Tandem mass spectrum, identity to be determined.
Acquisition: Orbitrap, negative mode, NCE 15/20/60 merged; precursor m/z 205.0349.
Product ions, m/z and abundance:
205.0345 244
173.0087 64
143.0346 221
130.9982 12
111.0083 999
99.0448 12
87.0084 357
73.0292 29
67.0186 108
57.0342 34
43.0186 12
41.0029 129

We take [M-H]-, so the intact neutral weighs 205.0349 + 1.0073 = 206.0422 Da.
Within 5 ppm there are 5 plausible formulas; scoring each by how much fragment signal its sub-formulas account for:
C7H10O7 -2.3 ppm, 100%
C8H11FO3S +4.3 ppm, 85%
C4H10F3N2O2P -5.0 ppm, 14%
Since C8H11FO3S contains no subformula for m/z 143.0346, and C7H10O7 yields C6H7O4-, the latter is preferred.
Of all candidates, C7H10O7 explains the product ions best (-2.3 ppm, RDBE 3).
Fragment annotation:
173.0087 C6H5O6-, loss of methanol (CH4O)
143.0346 C6H7O4-, loss of CH2O3
111.0083 C5H3O3-, loss of C2H6O4
87.0084 C3H3O3-, loss of C4H6O4
67.0186 C4H3O-, loss of C3H6O6
57.0342 C3H5O-, loss of C4H4O6
41.0029 C2HO-, loss of C5H8O6
Substructures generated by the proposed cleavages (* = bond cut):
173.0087 *C(=O)CC(O)(CC(=O)O)C(=O)O
Compound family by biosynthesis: Fatty acids; Fatty Acids and Conjugates
Source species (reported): Opuntia ficus-indica
Structure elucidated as COC(=O)CC(O)(CC(=O)O)C(=O)O; its formula is C7H10O7.
